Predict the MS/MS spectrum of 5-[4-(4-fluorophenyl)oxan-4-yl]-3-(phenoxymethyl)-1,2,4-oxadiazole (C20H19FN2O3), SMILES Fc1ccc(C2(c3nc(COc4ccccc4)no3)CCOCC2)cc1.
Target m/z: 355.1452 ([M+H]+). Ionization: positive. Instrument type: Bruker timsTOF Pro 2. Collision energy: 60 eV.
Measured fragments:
77.0385 32 C6H5+
94.0653 8
101.0390 19 C8H5+
103.0544 16 C8H7+
104.0498 12
109.0453 100 C7H6F+
115.0546 10 C9H7+
121.0452 65 C8H6F+
122.0604 6
123.0609 15 C8H8F+
132.0449 13
133.0475 14
134.0517 10 C9H7F+
135.0609 15 C9H8F+
146.0534 25 C10H7F+
149.0765 19 C10H10F+
Ion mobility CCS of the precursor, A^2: 178.4
